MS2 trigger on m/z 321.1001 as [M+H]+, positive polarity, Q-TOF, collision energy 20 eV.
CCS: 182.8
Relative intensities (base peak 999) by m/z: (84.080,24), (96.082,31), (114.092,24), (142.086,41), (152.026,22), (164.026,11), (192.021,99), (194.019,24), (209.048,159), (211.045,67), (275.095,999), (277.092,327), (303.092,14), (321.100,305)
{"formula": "C16H17ClN2O3", "smiles": "O=C(O)C1(NCc2cc(-c3ccc(Cl)cc3)no2)CCCC1"}
